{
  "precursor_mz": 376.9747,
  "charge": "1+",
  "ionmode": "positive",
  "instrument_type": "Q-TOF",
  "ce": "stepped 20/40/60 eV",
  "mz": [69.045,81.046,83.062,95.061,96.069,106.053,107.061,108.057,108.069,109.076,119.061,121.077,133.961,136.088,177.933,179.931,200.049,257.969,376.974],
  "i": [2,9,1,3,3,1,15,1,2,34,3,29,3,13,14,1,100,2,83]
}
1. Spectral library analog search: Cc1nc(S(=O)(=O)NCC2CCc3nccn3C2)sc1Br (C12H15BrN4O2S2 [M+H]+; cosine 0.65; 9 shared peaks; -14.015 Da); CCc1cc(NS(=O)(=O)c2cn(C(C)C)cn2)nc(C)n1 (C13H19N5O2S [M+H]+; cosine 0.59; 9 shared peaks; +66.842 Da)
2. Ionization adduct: [M+H]+
3. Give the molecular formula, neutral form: C11H13BrN4O2S2
4. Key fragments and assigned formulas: 200.049 C7H10N3O2S+, 177.933 C4H5BrNS+, 121.077 C7H9N2+, 109.076 C6H9N2+, 107.061 C6H7N2+
5. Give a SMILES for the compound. Cc1nc(S(=O)(=O)NC2CCn3ccnc3C2)sc1Br
